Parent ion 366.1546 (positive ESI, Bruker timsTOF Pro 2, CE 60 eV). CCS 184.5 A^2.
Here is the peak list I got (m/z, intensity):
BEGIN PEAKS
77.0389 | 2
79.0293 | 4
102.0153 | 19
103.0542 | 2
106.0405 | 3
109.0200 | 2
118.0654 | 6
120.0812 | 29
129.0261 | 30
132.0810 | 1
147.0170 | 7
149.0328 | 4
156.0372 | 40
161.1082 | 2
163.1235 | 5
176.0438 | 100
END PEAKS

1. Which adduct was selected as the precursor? [M+H]+
2. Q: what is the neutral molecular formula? C17H18F3N5O
3. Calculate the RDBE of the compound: 10
4. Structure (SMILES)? FC(F)(F)c1ccnc(NCC(=O)N2CCN(c3ccccc3)CC2)n1
